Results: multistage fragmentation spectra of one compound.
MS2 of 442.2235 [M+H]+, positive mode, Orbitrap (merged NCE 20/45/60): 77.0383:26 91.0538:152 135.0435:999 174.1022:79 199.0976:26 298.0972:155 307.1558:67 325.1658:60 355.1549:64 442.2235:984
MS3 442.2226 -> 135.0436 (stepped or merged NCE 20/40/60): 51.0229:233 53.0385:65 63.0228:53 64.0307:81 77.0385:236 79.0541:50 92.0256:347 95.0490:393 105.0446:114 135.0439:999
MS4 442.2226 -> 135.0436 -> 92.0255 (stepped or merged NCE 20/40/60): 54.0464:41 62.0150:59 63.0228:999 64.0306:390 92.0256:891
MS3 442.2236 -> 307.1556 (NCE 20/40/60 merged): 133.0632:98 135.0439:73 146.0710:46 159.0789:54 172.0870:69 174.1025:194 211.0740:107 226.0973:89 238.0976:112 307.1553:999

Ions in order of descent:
C26H28N5O2+ -(C18H21N5)-> C8H7O2+ -(C2H3O)-> C6H4O+
C26H28N5O2+ -(C8H9NO)-> C18H19N4O+
Q: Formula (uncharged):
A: C26H27N5O2
Q: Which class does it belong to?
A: Organoheterocyclic compounds > Piperidines
Q: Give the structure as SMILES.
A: COc1ccccc1C(=O)N1CCCC2(C1)Nc1cccnc1N=C2NCc1ccccc1
Q: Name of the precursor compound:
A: [(2S)-3-benzyliminospiro[1,4-dihydropyrido[2,3-b]pyrazine-2,3'-piperidine]-1'-yl]-(2-methoxyphenyl)methanone
